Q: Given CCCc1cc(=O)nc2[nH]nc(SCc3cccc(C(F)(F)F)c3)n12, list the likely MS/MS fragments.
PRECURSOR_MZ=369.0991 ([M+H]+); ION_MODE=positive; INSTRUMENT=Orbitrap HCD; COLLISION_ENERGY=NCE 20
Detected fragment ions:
above 30% of base peak: m/z 369.0986 [C16H16F3N4OS+]
5-30%: m/z 159.0416 [C8H6F3+]	349.0924 [C16H15F2N4OS+]
